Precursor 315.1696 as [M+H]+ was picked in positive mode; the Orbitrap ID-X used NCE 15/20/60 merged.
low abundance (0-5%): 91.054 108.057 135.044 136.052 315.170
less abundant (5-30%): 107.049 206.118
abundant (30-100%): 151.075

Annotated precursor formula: C18H23N2O3+. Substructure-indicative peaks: 91.054 = benzyl/tropylium. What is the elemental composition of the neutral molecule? C18H22N2O3. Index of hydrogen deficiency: 9. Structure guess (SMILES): COc1cccc(CN2CC(Oc3ccnc(C)c3)C2)c1OC.
